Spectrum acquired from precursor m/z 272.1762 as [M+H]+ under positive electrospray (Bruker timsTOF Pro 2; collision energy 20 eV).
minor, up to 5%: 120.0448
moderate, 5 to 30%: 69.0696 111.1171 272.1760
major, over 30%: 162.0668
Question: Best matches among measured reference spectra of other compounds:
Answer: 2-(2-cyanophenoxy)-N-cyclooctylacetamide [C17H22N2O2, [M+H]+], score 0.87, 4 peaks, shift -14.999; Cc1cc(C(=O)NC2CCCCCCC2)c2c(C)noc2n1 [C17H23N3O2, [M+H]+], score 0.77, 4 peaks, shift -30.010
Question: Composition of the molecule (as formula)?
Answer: C16H21N3O
Question: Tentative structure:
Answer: c1cc(NC2CCCCCCC2)cc(-c2nnco2)c1
